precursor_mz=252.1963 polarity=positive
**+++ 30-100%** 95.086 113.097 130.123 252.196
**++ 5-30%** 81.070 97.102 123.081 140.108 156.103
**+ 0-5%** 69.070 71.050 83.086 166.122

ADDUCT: [M+H-H2O]+
CANDIDATE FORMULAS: C15H27NO3 (+1.8 ppm), C13H24FN5 (-7.4 ppm), C8H24FN7O2 (+7.6 ppm)
FORMULA: C15H27NO3
FRAGMENTS: 156.103 C8H14NO2+; 140.108 C8H14NO+; 130.123 C7H16NO+; 123.081 C8H11O+; 113.097 C7H13O+; 97.102 C7H13+; 95.086 C7H11+; 81.070 C6H9+
SMILES: O1CCC(C(C)NC(=O)CC2(O)CCCCC2)CC1
INSTRUMENT: Bruker timsTOF Pro 2
COLLISION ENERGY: 20 eV
CCS: 161.1
